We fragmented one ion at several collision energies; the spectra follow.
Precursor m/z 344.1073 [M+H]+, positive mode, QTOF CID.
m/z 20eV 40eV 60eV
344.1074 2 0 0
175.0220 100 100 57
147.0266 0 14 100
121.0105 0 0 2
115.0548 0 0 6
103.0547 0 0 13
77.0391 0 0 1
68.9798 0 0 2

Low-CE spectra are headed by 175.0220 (C10H7OS+); high-CE spectra are headed by 147.0266 (C9H7S+).
{"fragments": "175.0220 C10H7OS+; 147.0266 C9H7S+", "formula": "C17H17N3O3S", "smiles": "Cc1noc(C2CC(O)CN2C(=O)c2sc3ccccc3c2C)n1"}
